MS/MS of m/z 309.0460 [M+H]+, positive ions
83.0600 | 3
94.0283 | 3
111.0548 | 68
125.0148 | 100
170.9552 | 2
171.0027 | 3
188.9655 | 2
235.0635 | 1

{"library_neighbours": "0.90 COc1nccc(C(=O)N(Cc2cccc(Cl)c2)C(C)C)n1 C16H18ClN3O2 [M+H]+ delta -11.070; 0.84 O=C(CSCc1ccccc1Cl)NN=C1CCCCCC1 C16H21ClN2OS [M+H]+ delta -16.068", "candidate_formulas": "C14H13ClN2O2S (+0.3 ppm), C12H9FN4O3S (+2.5 ppm), C10H14FN2O4PS (-2.8 ppm), C7H16Cl2FN4O2P (+5.0 ppm); 43 CHNOPSFCl formulas within 5 ppm", "formula": "C14H13ClN2O2S", "fragments": "171.0027 C8H8ClS+; 125.0148 C7H6Cl+; 111.0548 C5H7N2O+", "diagnostic_ions": "125.0148 = chlorobenzyl", "groups": "amide; thioether; benzene ring; furan; aryl chloride", "smiles": "O=C(CSCc1ccccc1Cl)NN=Cc1ccco1", "instrument": "Orbitrap ID-X", "collision_energy": "NCE 30%"}
